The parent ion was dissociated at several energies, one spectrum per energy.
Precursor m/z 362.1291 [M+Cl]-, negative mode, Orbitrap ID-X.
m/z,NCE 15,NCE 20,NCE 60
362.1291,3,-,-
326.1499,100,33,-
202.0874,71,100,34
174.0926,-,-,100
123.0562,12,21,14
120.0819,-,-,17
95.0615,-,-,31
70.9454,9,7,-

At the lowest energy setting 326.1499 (C18H20N3O3-) is the base peak; at the highest, 174.0926 (C11H12NO-) is.
{"fragments": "326.1499 C18H20N3O3-, 202.0874 C12H12NO2-, 174.0926 C11H12NO-, 123.0562 C6H7N2O-, 120.0819 C8H10N-, 95.0615 C5H7N2-", "formula": "C18H21N3O3", "smiles": "CC(=NNC(=O)CCC(=O)Nc1ccc(C)c(C)c1)c1ccco1"}
